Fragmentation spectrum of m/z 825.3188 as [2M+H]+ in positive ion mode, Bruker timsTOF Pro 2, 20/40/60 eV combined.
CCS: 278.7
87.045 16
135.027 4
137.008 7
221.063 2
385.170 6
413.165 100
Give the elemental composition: C21H24N4O3S. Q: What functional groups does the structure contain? amide; lactam; thioether; benzene ring; pyridine; piperazine. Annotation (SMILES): O=C1CN(c2ccc(NC(=O)c3ccccc3SCC3CCCO3)cn2)CCN1.
